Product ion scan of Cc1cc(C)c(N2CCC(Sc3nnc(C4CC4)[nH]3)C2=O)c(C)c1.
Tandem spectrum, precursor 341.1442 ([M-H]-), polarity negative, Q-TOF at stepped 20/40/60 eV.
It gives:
140.0290 100 [C5H6N3S-]
341.1445 24 [C18H21N4OS-]
139.0215 14
108.0568 6 [C5H6N3-]
Ion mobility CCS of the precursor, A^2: 187.3
